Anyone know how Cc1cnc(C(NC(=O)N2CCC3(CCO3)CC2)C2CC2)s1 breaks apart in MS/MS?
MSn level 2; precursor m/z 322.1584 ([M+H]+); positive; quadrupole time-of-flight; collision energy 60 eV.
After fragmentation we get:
strong (>30%): 137.030 150.038 152.054
medium (5-30%): 73.011 112.023 118.066 119.074 136.023 139.026
weak (<5%): 85.011 104.050 117.058
Ion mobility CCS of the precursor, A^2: 177.9
